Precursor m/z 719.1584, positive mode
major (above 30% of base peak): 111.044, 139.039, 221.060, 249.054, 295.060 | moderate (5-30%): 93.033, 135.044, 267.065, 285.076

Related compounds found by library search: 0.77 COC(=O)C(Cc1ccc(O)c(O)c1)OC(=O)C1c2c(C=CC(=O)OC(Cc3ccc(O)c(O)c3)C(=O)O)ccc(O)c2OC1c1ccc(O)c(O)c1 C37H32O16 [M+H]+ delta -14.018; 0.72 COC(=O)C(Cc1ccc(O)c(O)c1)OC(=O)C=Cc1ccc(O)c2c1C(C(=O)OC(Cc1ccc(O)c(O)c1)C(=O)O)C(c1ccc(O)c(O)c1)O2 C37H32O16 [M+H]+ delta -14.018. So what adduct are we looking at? [M+H]+. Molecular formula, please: C36H30O16. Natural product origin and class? Shikimates and Phenylpropanoids / Lignans. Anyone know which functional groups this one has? carboxylic acid; ester; phenol; benzene ring. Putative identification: Rabdosiin. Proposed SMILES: O=C(OC(Cc1ccc(O)c(O)c1)C(=O)O)C1=Cc2cc(O)c(O)cc2C(c2ccc(O)c(O)c2)C1C(=O)OC(Cc1ccc(O)c(O)c1)C(=O)O. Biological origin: Arnebia euchroma, Salvia yunnanensis and 2 more. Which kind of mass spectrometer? Orbitrap ID-X. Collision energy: 60% (normalized).
